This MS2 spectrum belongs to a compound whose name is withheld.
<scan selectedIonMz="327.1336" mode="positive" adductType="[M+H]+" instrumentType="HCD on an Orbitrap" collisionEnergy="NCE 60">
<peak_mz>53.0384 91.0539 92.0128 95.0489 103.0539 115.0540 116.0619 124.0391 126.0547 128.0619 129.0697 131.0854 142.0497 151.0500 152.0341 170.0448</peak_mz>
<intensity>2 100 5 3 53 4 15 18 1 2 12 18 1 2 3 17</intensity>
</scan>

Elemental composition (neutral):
C18H18N2O4
What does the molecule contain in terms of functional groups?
carboxylic acid, amide, methoxy, benzene ring, pyridine
Structure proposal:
COc1cc(C(=O)O)nc(C(=O)NCC2(c3ccccc3)CC2)c1
